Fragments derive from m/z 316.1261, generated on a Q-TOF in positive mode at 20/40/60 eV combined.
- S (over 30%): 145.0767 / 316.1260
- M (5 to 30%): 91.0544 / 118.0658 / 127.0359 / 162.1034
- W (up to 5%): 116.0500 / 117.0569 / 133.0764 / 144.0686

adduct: [M+H]+
neutral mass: 315.1183
candidate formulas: C17H15F2N3O (+1.6 ppm), C9H19F2N5O3S (+3.7 ppm), C7H16F3N9S (-4.2 ppm), C11H17F4N3O3 (-5.7 ppm); 42 CHNOPSFCl formulas within 10 ppm
formula: C17H15F2N3O
diagnostic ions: 91.0544 = benzyl/tropylium
smiles: Cc1ccc2[nH]c(CNC(=O)Cc3c(F)cccc3F)nc2c1
